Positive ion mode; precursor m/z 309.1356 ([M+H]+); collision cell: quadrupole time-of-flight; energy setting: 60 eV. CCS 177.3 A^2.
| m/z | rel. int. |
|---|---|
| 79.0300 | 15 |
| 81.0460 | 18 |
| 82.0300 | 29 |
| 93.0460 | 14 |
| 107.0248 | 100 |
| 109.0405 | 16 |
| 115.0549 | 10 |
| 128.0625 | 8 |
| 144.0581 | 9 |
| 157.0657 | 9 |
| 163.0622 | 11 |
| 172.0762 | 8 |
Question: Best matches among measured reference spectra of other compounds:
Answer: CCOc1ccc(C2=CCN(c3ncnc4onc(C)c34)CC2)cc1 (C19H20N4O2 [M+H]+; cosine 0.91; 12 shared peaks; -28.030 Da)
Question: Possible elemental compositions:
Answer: C8H18FN8O2P (+2.9 ppm), C17H16N4O2 (+3.2 ppm), C11H18F2N4O4 (-4.2 ppm); 36 CHNOPSFCl formulas within 10 ppm
Question: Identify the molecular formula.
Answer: C17H16N4O2
Question: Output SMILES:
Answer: Cc1noc2ncnc(N3CC=C(c4ccc(O)cc4)CC3)c12
